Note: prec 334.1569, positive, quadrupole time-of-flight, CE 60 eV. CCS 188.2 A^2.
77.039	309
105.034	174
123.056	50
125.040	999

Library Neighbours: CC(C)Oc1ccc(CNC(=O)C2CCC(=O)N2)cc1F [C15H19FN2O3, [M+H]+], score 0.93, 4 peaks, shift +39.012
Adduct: [M+H]+
Formula: C17H20FN3O3
Fragments: 125.040 C7H6FO+, 123.056 C6H7N2O+
Smiles: Cc1nc(C(=O)NCc2ccc(OC(C)C)c(F)c2)c(=O)[nH]c1C
Name: N-{[3-fluoro-4-(propan-2-yloxy)phenyl]methyl}-5,6-dimethyl-3-oxo-3,4-dihydropyrazine-2-carboxamide
